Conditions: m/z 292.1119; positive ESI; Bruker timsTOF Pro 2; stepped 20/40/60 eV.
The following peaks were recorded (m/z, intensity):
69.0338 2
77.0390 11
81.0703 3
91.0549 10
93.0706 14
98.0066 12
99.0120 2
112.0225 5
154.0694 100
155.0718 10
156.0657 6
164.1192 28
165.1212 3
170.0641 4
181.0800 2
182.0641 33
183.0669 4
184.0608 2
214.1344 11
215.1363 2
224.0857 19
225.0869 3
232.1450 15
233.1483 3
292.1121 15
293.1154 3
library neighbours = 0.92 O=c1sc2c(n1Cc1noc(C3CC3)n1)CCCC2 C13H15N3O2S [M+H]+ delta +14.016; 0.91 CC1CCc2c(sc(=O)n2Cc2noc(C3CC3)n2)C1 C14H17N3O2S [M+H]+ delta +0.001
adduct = [M+H]+
neutral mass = 291.1041
formula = C14H17N3O2S
precursor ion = C14H18N3O2S+
smiles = O=c1sc2c(n1Cc1noc(C3CC3)n1)CCCCC2
